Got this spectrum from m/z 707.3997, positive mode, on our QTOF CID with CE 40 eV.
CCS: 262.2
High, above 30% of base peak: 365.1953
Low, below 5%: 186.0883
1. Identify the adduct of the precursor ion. [2M+Na]+
2. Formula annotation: C19H26N4O2
3. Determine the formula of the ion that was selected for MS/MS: C38H52N8NaO4+
4. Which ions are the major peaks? 365.1953 C19H26N4NaO2+
5. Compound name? 3-methyl-N-[1-(3-methylbutyl)-1H-pyrazol-3-yl]-2,3,4,5-tetrahydro-1,4-benzoxazepine-4-carboxamide
6. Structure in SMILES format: CC(C)CCn1ccc(NC(=O)N2Cc3ccccc3OCC2C)n1
